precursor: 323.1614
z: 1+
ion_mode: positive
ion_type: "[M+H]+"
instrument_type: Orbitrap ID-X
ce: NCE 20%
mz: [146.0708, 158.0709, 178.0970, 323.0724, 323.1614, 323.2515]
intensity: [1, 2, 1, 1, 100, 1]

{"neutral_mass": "322.1542", "formula": "C17H18N6O", "rdbe": "12", "groups": "benzene ring, pyrrolidine, pyrimidine", "smiles": "O=c1[nH]nc(C2C(C3CC3)CCN2c2ncnc3ccccc23)[nH]1"}
